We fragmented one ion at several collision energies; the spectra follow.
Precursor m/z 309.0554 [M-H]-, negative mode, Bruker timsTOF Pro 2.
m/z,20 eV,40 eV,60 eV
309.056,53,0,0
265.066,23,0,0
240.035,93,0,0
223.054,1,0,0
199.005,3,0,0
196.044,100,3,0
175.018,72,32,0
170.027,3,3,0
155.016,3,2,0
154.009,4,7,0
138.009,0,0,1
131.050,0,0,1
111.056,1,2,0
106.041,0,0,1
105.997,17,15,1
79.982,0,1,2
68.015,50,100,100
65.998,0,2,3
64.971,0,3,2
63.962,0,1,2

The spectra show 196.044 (C9H10NO2S-) as the strongest signal at low energy, with 68.015 (C3H2NO-) taking its place at high energy.
- Assign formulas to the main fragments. 265.066 C12H13N2O3S-, 240.035 C10H10NO4S-, 196.044 C9H10NO2S-, 175.018 C5H7N2O3S-, 105.997 C2H4NO2S-, 68.015 C3H2NO-
- Assigned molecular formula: C13H14N2O5S
- Compound: 2-methyl-5-{[1-(1,2-oxazol-3-yl)ethyl]sulfamoyl}benzoic acid
- Report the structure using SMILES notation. Cc1ccc(S(=O)(=O)NC(C)c2ccon2)cc1C(=O)O
